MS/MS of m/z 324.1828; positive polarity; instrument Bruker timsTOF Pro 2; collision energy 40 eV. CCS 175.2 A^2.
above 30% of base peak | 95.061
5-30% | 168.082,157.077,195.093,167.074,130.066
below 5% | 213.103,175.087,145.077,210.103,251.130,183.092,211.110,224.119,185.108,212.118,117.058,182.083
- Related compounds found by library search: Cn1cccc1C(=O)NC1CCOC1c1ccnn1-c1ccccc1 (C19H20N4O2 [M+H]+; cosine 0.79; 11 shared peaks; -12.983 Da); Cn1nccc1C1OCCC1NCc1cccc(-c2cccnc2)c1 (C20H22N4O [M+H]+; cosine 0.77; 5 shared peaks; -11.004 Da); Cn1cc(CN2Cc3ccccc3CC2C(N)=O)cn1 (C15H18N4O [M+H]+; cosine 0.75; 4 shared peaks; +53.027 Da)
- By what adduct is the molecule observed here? [M+H]+
- Which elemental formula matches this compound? C18H21N5O
- Formula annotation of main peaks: 213.103 C13H13N2O+; 195.093 C13H11N2+; 175.087 C10H11N2O+; 168.082 C12H10N+; 167.074 C12H9N+; 157.077 C10H9N2+; 145.077 C9H9N2+; 95.061 C5H7N2+
- Which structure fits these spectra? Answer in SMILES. Cn1ccc(CNC2CCOC2c2ccnn2-c2ccccc2)n1
